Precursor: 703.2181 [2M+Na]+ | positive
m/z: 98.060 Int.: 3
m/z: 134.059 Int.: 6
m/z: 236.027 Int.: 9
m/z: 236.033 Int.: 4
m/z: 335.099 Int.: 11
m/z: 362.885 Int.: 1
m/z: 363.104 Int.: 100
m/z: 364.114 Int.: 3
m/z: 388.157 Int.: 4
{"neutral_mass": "340.1147", "formula": "C15H15F3N4O2", "precursor_ion": "C30H30F6N8NaO4+", "fragments": "98.060 C5H8NO+", "groups": "amide; benzene ring; morpholine; trifluoromethyl", "smiles": "CC1CN(C(=O)c2cn(-c3ccccc3C(F)(F)F)nn2)CCO1", "instrument": "Bruker timsTOF Pro 2", "collision_energy": "60 eV", "ccs": "260.0"}
